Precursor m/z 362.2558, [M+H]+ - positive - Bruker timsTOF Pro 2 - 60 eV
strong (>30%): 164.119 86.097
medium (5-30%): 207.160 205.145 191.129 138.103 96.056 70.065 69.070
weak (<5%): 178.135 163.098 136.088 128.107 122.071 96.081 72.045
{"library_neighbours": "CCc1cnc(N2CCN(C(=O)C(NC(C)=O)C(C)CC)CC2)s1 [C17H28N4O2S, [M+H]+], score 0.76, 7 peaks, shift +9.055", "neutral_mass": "361.2478", "candidate_formulas": "C19H31N5O2 (+2.1 ppm), C17H36N3O3P (-2.5 ppm), C18H36ClN3O2 (-3.0 ppm), C14H32ClN9 (+4.4 ppm); 14 CHNOPSFCl formulas within 10 ppm", "formula": "C19H31N5O2", "fragments": "207.160 C11H19N4+; 205.145 C11H17N4+; 191.129 C10H15N4+; 164.119 C9H14N3+; 138.103 C7H12N3+; 86.097 C5H12N+; 70.065 C4H8N+; 69.070 C5H9+", "diagnostic_ions": "86.097 = leucine/isoleucine immonium", "smiles": "CCC(C)C(NC(C)=O)C(=O)N1CCn2c(C3CCCC3)nnc2C1C"}
